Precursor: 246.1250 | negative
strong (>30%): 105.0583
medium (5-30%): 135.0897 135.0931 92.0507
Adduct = [M-H]-
Formula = C13H17N3O2
Fragments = 135.0931 C8H11N2-; 105.0583 C7H7N-; 92.0507 C6H6N-
Smiles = CNCc1cccc(NC(=O)C2(C(N)=O)CC2)c1
Instrument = Bruker timsTOF Pro 2
Collision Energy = 60 eV
Ccs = 163.0
